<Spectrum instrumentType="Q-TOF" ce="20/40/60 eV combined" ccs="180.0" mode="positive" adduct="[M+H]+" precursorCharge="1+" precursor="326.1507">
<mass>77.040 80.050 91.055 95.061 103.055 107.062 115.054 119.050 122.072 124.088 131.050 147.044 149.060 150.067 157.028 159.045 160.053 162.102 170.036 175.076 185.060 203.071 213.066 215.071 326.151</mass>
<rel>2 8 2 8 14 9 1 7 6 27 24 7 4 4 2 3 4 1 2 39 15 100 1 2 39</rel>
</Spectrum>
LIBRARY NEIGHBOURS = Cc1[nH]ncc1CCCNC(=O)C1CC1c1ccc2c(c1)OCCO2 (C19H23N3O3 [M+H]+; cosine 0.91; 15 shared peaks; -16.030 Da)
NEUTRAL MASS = 325.1426
FORMULA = C18H19N3O3
SMILES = O=C(C1CC1c1ccc2c(c1)OCCO2)N1CCc2[nH]ncc2C1
